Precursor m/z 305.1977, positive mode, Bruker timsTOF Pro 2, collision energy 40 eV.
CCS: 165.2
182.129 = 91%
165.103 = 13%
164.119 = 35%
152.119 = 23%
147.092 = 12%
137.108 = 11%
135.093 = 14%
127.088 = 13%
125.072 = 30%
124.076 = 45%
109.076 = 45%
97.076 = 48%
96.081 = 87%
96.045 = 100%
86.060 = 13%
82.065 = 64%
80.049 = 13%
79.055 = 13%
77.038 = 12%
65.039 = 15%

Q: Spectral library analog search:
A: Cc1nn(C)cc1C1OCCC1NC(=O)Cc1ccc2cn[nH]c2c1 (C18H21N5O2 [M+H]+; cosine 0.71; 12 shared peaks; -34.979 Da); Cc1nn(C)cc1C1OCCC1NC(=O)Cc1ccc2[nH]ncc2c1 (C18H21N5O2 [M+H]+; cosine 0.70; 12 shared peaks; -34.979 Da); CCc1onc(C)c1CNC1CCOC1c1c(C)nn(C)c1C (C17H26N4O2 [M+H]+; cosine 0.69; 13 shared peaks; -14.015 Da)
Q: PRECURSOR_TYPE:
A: [M+H]+
Q: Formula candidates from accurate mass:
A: C16H24N4O2 (+1.6 ppm), C11H25ClN8 (+4.4 ppm), C15H28O6 (+6.0 ppm), C13H28N4O2S (-9.4 ppm); 12 CHNOPSFCl formulas within 10 ppm
Q: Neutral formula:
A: C16H24N4O2
Q: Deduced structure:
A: CCc1noc(C)c1CNC1CCOC1c1cnn(C)c1C
